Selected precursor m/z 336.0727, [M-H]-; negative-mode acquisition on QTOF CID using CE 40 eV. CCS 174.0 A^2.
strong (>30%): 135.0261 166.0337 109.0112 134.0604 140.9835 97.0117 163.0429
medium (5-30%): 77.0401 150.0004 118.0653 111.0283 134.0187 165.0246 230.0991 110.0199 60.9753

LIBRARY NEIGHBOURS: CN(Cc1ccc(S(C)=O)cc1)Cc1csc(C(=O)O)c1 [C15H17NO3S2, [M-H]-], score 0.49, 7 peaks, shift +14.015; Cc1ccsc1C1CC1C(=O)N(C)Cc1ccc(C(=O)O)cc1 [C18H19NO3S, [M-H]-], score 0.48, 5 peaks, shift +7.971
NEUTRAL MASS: 337.0806
FORMULA: C16H19NO3S2
FRAGMENTS: 166.0337 C8H8NOS-; 135.0261 C8H7S-; 109.0112 C6H5S-; 97.0117 C5H5S-; 77.0401 C6H5-
GROUPS: carboxylic acid, tertiary amine, benzene ring, thiophene
SMILES: Cc1sc(C(=O)O)cc1CN(C)Cc1ccc(S(C)=O)cc1
